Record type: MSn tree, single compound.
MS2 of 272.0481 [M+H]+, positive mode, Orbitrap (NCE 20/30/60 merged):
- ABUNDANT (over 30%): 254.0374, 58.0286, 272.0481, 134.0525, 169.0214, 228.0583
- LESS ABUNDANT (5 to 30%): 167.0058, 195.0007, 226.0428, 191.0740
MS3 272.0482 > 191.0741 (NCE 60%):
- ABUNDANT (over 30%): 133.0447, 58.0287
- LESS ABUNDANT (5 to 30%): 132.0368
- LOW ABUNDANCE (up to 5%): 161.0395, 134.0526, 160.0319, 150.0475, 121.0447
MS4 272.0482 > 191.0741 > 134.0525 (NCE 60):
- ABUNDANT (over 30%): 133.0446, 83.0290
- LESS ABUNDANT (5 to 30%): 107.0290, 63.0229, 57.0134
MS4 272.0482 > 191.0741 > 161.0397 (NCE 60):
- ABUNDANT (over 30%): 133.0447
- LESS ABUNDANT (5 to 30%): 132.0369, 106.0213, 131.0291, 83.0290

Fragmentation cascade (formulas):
C12H12ClFNO3+ -(CH2ClO2)-> C11H10FNO+ -(C2H3NO)-> C9H7F+
C12H12ClFNO3+ -(CH2ClO2)-> C11H10FNO+ -(CH4N)-> C10H6FO+
Q: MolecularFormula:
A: C12H11ClFNO3
Q: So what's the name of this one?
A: 2-(4-chloro-3-fluorophenyl)-1-methyl-5-oxopyrrolidine-3-carboxylic acid
Q: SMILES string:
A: CN1C(=O)CC(C(=O)O)C1c1ccc(Cl)c(F)c1
